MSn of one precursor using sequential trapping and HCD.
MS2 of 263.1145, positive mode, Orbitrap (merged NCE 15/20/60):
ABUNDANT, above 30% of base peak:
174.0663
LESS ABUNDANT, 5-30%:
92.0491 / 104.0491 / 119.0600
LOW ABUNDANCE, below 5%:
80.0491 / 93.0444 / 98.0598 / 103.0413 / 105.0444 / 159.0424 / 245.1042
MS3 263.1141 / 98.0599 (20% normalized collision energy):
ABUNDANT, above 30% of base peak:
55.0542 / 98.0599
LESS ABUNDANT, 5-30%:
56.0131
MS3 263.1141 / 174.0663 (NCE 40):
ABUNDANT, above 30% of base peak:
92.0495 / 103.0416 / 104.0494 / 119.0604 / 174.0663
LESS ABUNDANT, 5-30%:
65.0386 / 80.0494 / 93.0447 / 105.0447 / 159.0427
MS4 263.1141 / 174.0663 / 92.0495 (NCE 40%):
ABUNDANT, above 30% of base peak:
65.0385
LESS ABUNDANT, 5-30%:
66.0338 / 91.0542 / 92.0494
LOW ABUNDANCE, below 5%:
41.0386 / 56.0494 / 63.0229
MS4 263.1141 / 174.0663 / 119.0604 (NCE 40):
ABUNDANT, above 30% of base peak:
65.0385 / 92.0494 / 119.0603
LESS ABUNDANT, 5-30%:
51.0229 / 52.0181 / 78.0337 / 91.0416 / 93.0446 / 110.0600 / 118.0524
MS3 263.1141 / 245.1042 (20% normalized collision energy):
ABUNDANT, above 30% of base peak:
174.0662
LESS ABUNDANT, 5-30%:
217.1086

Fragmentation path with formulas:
C12H15N4O3+, minus C3H7NO2 gives C9H8N3O+, minus C2HNO gives C7H7N2+
C12H15N4O3+, minus H2O gives C12H13N4O2+
1. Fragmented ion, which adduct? [M+H]+
2. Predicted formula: C12H14N4O3
3. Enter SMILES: CC(NC(=O)c1cnn(C)c1-n1cccc1)C(=O)O
